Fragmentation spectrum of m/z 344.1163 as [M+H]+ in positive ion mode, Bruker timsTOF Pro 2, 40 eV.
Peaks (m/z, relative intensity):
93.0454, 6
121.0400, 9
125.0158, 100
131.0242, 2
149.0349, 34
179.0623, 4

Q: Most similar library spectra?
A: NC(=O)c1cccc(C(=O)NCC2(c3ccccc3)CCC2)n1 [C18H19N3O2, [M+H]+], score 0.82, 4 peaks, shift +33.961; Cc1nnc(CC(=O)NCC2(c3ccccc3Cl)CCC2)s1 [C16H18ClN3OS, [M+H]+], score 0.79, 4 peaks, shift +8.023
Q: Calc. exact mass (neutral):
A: 343.1088
Q: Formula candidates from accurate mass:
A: C9H20ClFN7O2P (+0.5 ppm), C18H18ClN3O2 (+0.8 ppm), C8H18F5N5O2S (-3.2 ppm), C13H19Cl2N7 (+3.3 ppm), C16H14F5N3 (-5.1 ppm); 67 CHNOPSFCl formulas within 10 ppm
Q: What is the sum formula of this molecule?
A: C18H18ClN3O2
Q: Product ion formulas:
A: 179.0623 C11H12Cl+, 149.0349 C7H5N2O2+, 125.0158 C7H6Cl+, 121.0400 C6H5N2O+, 93.0454 C5H5N2+
Q: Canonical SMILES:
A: NC(=O)c1ncccc1C(=O)NCC1(c2ccc(Cl)cc2)CCC1
Q: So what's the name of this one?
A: N3-{[1-(4-chlorophenyl)cyclobutyl]methyl}pyridine-2,3-dicarboxamide
